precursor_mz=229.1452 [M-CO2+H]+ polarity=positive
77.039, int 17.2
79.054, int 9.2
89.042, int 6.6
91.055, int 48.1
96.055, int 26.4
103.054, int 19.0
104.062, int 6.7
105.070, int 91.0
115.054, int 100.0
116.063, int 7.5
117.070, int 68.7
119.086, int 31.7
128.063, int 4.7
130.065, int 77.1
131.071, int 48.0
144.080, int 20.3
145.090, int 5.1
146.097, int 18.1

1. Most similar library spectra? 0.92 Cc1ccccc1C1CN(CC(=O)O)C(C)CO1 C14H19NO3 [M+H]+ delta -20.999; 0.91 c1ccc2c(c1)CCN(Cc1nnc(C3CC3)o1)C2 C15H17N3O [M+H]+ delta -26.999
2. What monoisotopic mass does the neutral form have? 272.1273
3. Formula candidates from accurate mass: C14H16N4O2 (+1.6 ppm), C13H21ClN2O2 (-5.2 ppm), C6H21ClN8S (-7.7 ppm); 20 CHNOPSFCl formulas within 10 ppm
4. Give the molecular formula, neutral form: C14H16N4O2
5. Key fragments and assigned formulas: 130.065 C9H8N+, 115.054 C9H7+, 105.070 C8H9+
6. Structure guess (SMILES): Cc1n[nH]c(CN2Cc3ccccc3C(C(=O)O)C2)n1
7. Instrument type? Bruker timsTOF Pro 2
8. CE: 60 eV
9. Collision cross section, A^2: 153.0
